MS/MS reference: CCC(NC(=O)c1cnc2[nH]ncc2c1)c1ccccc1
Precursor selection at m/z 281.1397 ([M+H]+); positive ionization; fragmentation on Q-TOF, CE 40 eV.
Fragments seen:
above 30% of base peak at m/z 91.055 118.041 136.051 148.051 163.062.
5-30% at m/z 120.056 134.098 146.036.
Collision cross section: 176.0
